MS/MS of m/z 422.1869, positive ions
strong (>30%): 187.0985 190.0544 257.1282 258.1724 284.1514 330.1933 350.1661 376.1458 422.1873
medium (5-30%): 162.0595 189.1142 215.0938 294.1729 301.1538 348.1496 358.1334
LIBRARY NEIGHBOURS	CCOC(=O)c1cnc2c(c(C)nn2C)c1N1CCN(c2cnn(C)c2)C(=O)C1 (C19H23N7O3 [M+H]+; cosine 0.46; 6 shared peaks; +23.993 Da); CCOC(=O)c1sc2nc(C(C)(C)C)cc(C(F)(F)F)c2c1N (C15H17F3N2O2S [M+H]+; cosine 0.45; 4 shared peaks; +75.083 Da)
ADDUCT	[M+H]+
CANDIDATE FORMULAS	C19H27N5O4S (+3.0 ppm), C21H28ClN3O4 (+6.6 ppm), C21H28FN3O3S (-9.3 ppm); 135 CHNOPSFCl formulas within 10 ppm
FORMULA	C19H27N5O4S
NEUTRAL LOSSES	C2H6O (ethanol) to 376.1458
SMILES	CCOC(=O)c1cnc2c(c(C)nn2C)c1N1CCN(C2CCS(=O)(=O)C2)CC1
INSTRUMENT	Bruker timsTOF Pro 2
COLLISION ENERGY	40 eV
CCS	200.0
